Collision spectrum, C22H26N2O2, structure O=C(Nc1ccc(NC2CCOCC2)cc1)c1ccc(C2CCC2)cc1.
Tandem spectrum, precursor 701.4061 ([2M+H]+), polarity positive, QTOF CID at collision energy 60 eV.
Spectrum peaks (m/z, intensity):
Dominant (>30%)	267.1495 [C17H19N2O+]
Intermediate (5-30%)	159.0813 [C11H11O+] 239.1184 [C15H15N2O+] 279.1503 [C18H19N2O+] 351.2073 [C22H27N2O2+]
Minor (<5%)	121.0764 [C7H9N2+] 323.1746 [C20H23N2O2+]
